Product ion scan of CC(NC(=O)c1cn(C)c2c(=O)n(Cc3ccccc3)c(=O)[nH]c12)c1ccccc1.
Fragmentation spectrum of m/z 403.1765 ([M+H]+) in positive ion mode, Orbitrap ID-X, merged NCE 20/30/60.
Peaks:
strong (>30%): 91.0542 [C7H7+] 299.1139 [C15H15N4O3+] 300.0980
medium (5-30%): 105.0696 [C8H9+] 167.0452 211.0867 239.0814 [C14H11N2O2+] 282.0875 [C15H12N3O3+]
